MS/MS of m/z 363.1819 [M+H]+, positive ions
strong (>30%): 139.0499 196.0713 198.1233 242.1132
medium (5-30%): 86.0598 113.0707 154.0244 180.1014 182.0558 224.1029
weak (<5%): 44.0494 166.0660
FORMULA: C18H23FN4O3
PRECURSOR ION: C18H24FN4O3+
FRAGMENTS: 224.1029 C10H14N3O3+, 198.1233 C9H16N3O2+, 196.0713 C8H10N3O3+, 182.0558 C7H8N3O3+, 139.0499 C6H7N2O2+, 113.0707 C5H9N2O+, 86.0598 C4H8NO+, 44.0494 C2H6N+
GROUPS: imide, urea, benzene ring, pyrrolidine, aryl fluoride
SMILES: CCc1ccc(NC(=O)N2CCC3(C2)NC(=O)N(C(C)C)C3=O)cc1F
INSTRUMENT: Orbitrap ID-X
COLLISION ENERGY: 30% (normalized)
